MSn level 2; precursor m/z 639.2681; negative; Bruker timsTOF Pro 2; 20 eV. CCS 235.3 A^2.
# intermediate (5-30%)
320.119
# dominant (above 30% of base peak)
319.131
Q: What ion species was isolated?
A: [2M-H]-
Q: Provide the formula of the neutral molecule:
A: C16H20N2O5
Q: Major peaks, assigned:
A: 319.131 C16H19N2O5-
Q: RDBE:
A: 8
